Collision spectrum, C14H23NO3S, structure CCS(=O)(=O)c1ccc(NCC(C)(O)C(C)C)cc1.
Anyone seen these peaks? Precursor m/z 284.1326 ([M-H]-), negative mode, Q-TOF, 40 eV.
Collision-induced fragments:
63.9631:8[O2S-] 76.0326:6[C6H4-] 93.0025:42[C2H5O2S-] 105.0589:11[C7H7N-] 120.0451:3 121.0534:13 139.9938:88[C6H4O2S-] 155.0053:2[C6H5NO2S-] 169.0327:100[C8H9O2S-] 184.0439:4[C8H10NO2S-] 198.0593:2[C9H12NO2S-]
CCS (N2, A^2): 171.6
